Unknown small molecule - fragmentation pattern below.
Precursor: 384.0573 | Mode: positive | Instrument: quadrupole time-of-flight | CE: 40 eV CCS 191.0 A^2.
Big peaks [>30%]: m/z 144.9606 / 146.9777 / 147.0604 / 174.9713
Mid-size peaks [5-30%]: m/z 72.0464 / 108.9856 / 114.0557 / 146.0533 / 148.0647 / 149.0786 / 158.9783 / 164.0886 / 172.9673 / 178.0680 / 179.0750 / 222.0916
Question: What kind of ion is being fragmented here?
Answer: [M+H]+
Question: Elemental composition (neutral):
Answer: C18H16Cl2FNO3
Question: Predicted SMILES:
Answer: O=C(COc1ccc(Cl)c(Cl)c1)N1CC(O)CC1c1cccc(F)c1
Question: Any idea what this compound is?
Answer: 2-(3,4-dichlorophenoxy)-1-[2-(3-fluorophenyl)-4-hydroxypyrrolidin-1-yl]ethan-1-one
